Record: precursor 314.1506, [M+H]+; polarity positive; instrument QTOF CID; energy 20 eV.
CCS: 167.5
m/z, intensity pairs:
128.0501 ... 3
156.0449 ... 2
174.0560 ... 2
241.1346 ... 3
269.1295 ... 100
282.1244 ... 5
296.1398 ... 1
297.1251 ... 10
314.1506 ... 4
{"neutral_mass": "313.1426", "precursor_ion": "C17H20N3O3+", "formula": "C17H19N3O3", "smiles": "COCC1(C(N)=O)CCCN1C(=O)c1nccc2ccccc12"}
